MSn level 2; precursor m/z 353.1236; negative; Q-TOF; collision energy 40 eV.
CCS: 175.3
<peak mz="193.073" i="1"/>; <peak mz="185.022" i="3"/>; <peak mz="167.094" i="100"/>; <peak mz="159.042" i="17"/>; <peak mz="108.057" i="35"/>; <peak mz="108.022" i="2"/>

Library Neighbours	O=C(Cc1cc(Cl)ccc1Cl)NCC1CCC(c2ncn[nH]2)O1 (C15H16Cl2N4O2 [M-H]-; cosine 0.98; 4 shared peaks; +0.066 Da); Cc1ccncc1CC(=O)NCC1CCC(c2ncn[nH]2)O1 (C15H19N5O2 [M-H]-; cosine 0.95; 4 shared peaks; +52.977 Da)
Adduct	[M-H]-
Neutral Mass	354.1304
Candidate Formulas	C16H17F3N4O2 (+1.5 ppm), C14H28ClN2O2PS (+3.1 ppm), C14H22F3N2O3P (-3.2 ppm), C18H20F2O5 (+8.5 ppm); 84 CHNOPSFCl formulas within 10 ppm
Formula	C16H17F3N4O2
Precursor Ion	C16H16F3N4O2-
Fragments	167.094 C7H11N4O-; 159.042 C8H6F3-; 108.057 C5H6N3-
Smiles	O=C(Cc1ccccc1C(F)(F)F)NCC1CCC(c2ncn[nH]2)O1
